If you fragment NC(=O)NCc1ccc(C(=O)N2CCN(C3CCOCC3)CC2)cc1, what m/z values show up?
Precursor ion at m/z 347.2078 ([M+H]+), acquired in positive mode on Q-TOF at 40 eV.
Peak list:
89.0396:3 (C7H5+)
104.0506:2 (C7H6N+)
132.0456:28 (C8H6NO+)
134.0610:2 (C8H8NO+)
160.0404:49 (C9H6NO2+)
177.0668:100 (C9H9N2O2+)
CCS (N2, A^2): 194.2
